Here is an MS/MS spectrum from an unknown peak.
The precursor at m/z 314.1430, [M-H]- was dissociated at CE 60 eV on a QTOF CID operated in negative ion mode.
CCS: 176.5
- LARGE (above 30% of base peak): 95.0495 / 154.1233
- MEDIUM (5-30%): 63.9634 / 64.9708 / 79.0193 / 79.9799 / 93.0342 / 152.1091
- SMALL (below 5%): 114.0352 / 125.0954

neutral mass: 315.1504
precursor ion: C15H24NO4S-
fragments: 154.1233 C9H16NO-; 125.0954 C8H13O-; 95.0495 C6H7O-; 93.0342 C6H5O-; 79.9799 H2NO2S-; 79.0193 C5H3O-; 64.9708 HO2S-; 63.9634 O2S-
formula: C15H25NO4S
rdbe: 4
groups: alcohol, sulfonamide, furan
smiles: Cc1cc(S(=O)(=O)NCC2(CCO)CCCCC2)c(C)o1
name: N-{[1-(2-hydroxyethyl)cyclohexyl]methyl}-2,5-dimethylfuran-3-sulfonamide
